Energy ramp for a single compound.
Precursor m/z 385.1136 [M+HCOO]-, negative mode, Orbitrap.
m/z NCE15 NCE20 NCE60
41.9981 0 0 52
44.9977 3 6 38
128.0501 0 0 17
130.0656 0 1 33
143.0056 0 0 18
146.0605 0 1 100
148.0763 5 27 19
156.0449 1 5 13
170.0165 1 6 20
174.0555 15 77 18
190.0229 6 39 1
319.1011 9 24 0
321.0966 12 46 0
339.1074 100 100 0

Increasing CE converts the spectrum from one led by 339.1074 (C15H14F3N4O2-) to one led by 146.0605 (C9H8NO-).
What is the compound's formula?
C15H15F3N4O2
Propose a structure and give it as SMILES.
O=C(Nc1cnn(CC(F)(F)F)c1)NC1c2ccccc2CC1O
